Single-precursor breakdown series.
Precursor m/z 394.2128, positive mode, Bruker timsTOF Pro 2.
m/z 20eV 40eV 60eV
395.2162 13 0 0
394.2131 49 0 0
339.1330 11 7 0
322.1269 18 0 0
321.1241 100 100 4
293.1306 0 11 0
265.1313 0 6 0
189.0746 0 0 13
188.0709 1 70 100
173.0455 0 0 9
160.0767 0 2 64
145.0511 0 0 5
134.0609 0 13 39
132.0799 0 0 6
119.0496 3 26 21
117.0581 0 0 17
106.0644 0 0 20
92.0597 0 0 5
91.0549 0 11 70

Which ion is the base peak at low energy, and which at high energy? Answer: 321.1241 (C19H17N2O3+) and 188.0709 (C11H10NO2+), respectively.
{"adduct": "[M+H]+", "fragments": "321.1241 C19H17N2O3+, 188.0709 C11H10NO2+, 160.0767 C10H10NO+, 134.0609 C8H8NO+, 119.0496 C8H7O+, 117.0581 C8H7N+, 106.0644 C7H8N+, 91.0549 C7H7+", "formula": "C23H27N3O3", "name": "N-({3-[(butan-2-yl)carbamoyl]phenyl}methyl)-3,3-dimethyl-2-oxo-2,3-dihydro-1H-indole-6-carboxamide", "smiles": "CCC(C)NC(=O)c1cccc(CNC(=O)c2ccc3c(c2)NC(=O)C3(C)C)c1"}
